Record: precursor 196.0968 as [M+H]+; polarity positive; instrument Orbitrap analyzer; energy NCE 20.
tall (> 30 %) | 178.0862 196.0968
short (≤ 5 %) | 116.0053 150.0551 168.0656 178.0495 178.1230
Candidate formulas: C10H13NO3 (-0.1 ppm), C8H15F2NS (+1.0 ppm), C5H14ClN5O (+4.3 ppm). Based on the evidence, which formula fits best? C10H13NO3. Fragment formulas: 178.0862 C10H12NO2+; 168.0656 C8H10NO3+. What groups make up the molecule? carboxylic acid; pyridine. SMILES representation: CCn1c(C)cc(C)c(C(=O)O)c1=O.
